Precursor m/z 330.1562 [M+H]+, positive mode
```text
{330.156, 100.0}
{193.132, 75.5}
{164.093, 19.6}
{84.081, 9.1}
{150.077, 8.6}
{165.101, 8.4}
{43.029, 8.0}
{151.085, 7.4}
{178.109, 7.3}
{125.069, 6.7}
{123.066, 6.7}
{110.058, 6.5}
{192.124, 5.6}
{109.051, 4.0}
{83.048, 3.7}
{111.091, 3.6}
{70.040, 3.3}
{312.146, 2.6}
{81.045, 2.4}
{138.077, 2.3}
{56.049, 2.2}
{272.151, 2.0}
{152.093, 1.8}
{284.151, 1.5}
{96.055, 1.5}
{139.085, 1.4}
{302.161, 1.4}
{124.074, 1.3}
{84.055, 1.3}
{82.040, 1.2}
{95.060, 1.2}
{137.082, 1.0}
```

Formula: C16H19N5O3
Fragments: 193.132 C9H15N5+, 164.093 C7H10N5+, 84.081 C5H10N+
Groups: benzene ring; piperidine
Smiles: Nc1nc(COc2ccc3c(c2)OCO3)nc(N2CCCCC2)n1
Instrument: Orbitrap ID-X, MSn scans merged into one pseudo-MS2
Collision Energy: stepped or merged NCE 20/40/45/60
